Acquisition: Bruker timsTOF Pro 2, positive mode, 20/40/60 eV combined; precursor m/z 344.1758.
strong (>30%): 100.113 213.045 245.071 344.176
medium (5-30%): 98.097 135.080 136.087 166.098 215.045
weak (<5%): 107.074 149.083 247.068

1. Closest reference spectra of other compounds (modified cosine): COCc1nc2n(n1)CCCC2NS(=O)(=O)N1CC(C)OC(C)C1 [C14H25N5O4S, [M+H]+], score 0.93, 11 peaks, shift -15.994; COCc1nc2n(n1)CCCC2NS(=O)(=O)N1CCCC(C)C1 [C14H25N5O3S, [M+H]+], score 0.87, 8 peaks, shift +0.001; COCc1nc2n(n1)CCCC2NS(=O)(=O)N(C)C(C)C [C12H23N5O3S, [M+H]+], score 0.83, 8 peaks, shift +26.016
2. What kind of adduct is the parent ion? [M+H]+
3. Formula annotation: C14H25N5O3S
4. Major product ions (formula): 245.071 C8H13N4O3S+; 213.045 C7H9N4O2S+; 166.098 C8H12N3O+; 136.087 C7H10N3+; 100.113 C6H14N+
5. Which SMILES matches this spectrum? COCc1nc2n(n1)CCCC2NS(=O)(=O)N1CCCCCC1
